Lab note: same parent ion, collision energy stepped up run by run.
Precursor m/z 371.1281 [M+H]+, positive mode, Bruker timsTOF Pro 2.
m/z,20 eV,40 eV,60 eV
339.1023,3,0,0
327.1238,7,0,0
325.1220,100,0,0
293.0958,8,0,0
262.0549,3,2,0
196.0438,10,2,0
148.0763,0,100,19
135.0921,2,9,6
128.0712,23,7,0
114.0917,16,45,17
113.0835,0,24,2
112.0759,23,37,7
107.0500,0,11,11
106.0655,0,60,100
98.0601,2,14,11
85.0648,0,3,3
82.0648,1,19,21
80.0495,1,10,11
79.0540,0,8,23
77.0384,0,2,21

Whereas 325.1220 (C15H21N2O4S+) is the most intense fragment under gentle conditions, 106.0655 (C7H8N+) prevails under harsh ones.
Assign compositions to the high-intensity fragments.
325.1220 C15H21N2O4S+, 196.0438 C9H10NO2S+, 148.0763 C9H10NO+, 128.0712 C6H10NO2+, 114.0917 C6H12NO+, 113.0835 C6H11NO+, 112.0759 C6H10NO+, 107.0500 C7H7O+
From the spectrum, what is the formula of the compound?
C16H22N2O6S
Identify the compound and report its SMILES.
c1(S(=O)(=O)N2CCCC2(COC)C(=O)O)cc(NC(C)=O)ccc1C
Compound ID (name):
1-(5-acetamido-2-methylbenzenesulfonyl)-2-(methoxymethyl)pyrrolidine-2-carboxylic acid
